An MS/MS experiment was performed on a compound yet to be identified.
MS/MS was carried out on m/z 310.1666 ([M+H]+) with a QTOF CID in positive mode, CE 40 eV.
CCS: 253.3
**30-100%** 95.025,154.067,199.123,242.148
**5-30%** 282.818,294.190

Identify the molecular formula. C17H19N5O
What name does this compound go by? N-{1-[4-(3,5-dimethyl-1H-pyrazol-1-yl)phenyl]ethyl}-1H-imidazole-5-carboxamide
Structure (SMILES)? Cc1cc(C)n(-c2ccc(C(C)NC(=O)c3cnc[nH]3)cc2)n1
